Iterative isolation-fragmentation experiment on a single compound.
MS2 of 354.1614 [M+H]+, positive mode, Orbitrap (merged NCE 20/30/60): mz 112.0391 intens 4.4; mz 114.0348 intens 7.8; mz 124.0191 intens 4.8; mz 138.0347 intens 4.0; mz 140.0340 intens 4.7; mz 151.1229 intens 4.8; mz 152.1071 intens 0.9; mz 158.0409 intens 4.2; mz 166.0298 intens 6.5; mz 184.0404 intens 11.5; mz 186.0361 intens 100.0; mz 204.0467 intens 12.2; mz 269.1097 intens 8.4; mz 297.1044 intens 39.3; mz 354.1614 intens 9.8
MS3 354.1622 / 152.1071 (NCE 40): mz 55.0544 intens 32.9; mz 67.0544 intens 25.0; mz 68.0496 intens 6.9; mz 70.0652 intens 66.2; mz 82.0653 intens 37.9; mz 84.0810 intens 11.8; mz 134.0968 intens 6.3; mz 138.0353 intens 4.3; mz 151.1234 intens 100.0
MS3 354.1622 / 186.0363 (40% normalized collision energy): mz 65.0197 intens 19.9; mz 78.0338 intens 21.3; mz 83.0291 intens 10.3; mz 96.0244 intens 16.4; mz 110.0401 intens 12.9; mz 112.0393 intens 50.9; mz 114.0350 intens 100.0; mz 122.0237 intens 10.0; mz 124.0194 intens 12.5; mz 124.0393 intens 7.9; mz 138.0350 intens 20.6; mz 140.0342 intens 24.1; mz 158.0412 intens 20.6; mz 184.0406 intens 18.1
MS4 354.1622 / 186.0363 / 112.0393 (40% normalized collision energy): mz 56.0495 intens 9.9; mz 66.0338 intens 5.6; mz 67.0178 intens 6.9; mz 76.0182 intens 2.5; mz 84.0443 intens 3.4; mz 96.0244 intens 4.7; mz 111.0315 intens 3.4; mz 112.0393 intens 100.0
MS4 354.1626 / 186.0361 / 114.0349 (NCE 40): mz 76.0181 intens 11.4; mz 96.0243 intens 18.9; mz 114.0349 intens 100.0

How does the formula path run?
C17H22F2N3O3+, minus C8H8F2N2O2 gives C9H14NO+
C17H22F2N3O3+, minus C9H16N2O gives C8H6F2NO2+
Elemental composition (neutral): C17H21F2N3O3
Connectivity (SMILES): O=C(NC1CC1)C1CCCN(C(=O)c2cccnc2OCC(F)F)C1
